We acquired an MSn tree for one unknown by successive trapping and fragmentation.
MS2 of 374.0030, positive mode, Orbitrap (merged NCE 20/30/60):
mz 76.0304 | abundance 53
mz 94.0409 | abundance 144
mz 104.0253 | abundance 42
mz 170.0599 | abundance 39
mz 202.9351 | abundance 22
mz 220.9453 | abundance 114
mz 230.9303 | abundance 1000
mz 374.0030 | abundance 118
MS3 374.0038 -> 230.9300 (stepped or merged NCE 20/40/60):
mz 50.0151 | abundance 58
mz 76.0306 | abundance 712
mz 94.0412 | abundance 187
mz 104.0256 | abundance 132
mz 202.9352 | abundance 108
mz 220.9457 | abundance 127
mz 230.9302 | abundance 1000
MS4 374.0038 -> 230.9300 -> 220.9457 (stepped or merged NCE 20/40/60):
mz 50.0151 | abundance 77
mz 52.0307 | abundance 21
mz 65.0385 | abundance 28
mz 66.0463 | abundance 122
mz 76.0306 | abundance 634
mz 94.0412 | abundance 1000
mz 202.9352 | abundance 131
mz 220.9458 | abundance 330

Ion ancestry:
C17H13INO+ -(C10H9N)-> C7H4IO+
{"adduct": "[M+H]+", "formula": "C17H12INO", "smiles": "O=C(c1ccc(I)cc1)c1c[nH]cc1-c1ccccc1"}
